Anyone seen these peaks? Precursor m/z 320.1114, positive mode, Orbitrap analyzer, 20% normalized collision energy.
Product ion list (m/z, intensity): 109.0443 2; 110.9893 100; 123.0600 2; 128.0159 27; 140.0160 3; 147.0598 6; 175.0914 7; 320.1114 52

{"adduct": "[M+H]+", "neutral_mass": "319.1042", "precursor_ion": "C17H19FNO2S+", "formula": "C17H18FNO2S", "rdbe": "9", "smiles": "O=C(NCC1(c2ccc(F)cc2)CCOCC1)c1ccsc1"}
